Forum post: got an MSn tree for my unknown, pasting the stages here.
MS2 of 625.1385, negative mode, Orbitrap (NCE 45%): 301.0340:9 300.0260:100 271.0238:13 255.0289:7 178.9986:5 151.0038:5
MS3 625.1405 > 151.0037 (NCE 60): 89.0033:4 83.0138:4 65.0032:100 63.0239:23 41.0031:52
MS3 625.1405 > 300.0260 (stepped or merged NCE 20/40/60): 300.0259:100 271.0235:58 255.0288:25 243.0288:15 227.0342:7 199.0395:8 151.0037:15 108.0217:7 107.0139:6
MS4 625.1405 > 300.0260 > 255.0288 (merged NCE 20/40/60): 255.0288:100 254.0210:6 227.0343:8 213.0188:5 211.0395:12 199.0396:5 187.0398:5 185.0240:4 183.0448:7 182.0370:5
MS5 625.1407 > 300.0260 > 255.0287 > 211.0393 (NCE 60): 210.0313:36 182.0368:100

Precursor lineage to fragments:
C27H29O17- -(C12H21O10)-> C15H8O7- -(CHO2)-> C14H7O5- -(CO2)-> C13H7O3-
Question: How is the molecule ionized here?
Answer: [M-H]-
Question: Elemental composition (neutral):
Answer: C27H30O17
Question: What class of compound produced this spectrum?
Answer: Flavonoid glycosides
Question: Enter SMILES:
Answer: O=c1c(OC2OC(CO)C(OC3OC(CO)C(O)C(O)C3O)C(O)C2O)c(-c2ccc(O)c(O)c2)oc2cc(O)cc(O)c12
Question: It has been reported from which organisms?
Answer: Prunus persica, Prunus dulcis, Prunus avium
